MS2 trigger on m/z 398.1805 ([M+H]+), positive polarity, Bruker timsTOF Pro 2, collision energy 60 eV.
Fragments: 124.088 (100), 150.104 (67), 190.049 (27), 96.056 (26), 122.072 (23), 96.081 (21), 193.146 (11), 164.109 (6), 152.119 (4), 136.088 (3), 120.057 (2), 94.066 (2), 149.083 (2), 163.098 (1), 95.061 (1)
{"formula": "C18H22F3N5O2", "smiles": "CCn1cnnc1C1CCCN(CC(=O)Nc2ccc(OC(F)(F)F)cc2)C1"}
